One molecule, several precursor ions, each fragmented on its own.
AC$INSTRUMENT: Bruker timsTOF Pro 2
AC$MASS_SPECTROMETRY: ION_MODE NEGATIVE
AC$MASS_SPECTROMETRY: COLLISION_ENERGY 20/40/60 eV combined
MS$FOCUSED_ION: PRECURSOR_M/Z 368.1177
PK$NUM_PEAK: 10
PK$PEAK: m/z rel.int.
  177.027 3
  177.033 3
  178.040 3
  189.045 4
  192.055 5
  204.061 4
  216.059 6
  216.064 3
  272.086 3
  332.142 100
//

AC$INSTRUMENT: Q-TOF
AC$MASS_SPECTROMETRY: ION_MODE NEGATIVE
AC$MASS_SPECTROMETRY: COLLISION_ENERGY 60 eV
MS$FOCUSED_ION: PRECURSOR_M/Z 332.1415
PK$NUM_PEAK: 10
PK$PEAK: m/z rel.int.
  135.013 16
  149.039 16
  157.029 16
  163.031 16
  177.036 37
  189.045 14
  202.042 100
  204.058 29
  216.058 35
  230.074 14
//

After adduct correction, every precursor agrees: 333.1483 from 368.1177 as [M+Cl]-, 333.1488 from 332.1415 as [M-H]-.
Q: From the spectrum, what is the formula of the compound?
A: C17H20FN3O3
Q: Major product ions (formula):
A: from the [M+Cl]- precursor, 332.142 C17H19FN3O3-
Q: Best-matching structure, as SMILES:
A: COc1ccc2c(NC3CCOC4(CCOC4)C3)ncnc2c1F
Q: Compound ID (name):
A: N-{2,6-dioxaspiro[4.5]decan-9-yl}-8-fluoro-7-methoxyquinazolin-4-amine
